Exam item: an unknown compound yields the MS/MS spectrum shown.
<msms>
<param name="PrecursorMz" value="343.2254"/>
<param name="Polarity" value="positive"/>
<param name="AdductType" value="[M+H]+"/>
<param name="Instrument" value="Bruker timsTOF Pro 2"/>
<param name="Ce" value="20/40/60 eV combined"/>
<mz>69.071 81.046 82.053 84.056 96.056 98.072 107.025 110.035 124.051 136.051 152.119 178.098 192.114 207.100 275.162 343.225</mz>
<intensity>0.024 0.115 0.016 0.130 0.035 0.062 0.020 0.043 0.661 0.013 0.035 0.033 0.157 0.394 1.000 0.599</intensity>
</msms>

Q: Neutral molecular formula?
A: C18H26N6O
Q: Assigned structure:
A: Cc1c(NC(=O)Nc2cnn(C(C)C3CC3)c2)cnn1C1CCCC1
